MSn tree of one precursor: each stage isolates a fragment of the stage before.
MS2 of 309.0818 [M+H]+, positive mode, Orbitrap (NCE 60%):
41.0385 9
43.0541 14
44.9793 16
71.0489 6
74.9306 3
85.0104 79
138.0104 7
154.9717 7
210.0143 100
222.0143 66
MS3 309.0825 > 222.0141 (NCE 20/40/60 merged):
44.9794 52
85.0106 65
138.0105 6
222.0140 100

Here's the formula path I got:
C15H18ClN2OS+ -(C4H9NO)-> C11H9ClNS+
{"formula": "C15H17ClN2OS", "class": "Thiazoles", "smiles": "c1cc(Cl)ccc1-c1nc(CCNC(=O)CCC)cs1", "name": "Azoramide"}
